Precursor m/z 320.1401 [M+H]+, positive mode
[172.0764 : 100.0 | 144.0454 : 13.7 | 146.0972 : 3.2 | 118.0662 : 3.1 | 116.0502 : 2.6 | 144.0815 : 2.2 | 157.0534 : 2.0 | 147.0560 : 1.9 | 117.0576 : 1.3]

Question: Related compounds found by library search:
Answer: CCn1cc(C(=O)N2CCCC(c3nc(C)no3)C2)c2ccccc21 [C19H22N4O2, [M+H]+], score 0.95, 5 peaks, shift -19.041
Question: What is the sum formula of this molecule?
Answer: C19H17N3O2
Question: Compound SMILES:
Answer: CCn1cc(C(=O)Nc2ccc3oc(C)nc3c2)c2ccccc21
Question: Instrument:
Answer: Bruker timsTOF Pro 2
Question: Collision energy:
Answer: 40 eV
Question: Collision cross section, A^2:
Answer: 180.3
